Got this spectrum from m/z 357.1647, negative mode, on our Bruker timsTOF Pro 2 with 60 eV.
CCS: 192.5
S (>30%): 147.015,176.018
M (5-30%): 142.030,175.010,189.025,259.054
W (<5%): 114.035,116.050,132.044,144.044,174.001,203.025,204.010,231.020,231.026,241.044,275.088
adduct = [M-H]-
formula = C20H26N2O2S
smiles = CC(C)CN(C(=O)c1ccc(-c2cccs2)[nH]c1=O)C1CCCCC1
